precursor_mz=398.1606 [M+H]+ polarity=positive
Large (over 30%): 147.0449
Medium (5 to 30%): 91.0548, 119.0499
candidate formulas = C22H23NO6 (+2.0 ppm), C15H25F6NO2S (+5.8 ppm), C13H26ClFN7O2P (-6.3 ppm); 107 CHNOPSFCl formulas within 10 ppm
formula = C22H23NO6
fragments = 147.0449 C9H7O2+, 119.0499 C8H7O+, 91.0548 C7H7+
diagnostic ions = 91.0548 = benzyl/tropylium
smiles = COc1cc2c(cc1OC)C(CC(=O)O)N(C(=O)c1ccc3c(c1)CCO3)CC2
instrument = Bruker timsTOF Pro 2
collision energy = 60 eV
ccs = 198.8
